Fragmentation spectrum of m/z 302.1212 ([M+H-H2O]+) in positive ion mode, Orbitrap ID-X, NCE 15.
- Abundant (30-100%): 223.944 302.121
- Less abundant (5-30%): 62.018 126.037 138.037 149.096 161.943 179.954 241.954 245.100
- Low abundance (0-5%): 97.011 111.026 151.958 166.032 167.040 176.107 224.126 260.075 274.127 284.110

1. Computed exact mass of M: 319.1242
2. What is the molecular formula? C17H21NO3S
